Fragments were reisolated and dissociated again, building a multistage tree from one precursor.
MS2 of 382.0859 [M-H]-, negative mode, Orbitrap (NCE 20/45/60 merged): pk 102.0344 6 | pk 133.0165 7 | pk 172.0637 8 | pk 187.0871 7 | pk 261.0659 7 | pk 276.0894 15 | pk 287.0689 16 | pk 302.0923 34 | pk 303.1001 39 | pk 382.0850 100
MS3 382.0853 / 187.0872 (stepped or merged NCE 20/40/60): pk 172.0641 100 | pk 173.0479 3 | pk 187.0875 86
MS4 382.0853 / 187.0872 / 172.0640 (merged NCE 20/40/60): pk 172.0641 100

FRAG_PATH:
C19H16N3O4S-, minus C8H5NO3S gives C11H11N2O-, minus CH3 gives C10H8N2O-
1. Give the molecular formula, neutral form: C19H17N3O4S
2. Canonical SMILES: COc1cc(C#N)ccc1S(=O)(=O)Nc1ccc2c(c1)cc(C)c(=O)n2C
3. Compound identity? NI-57
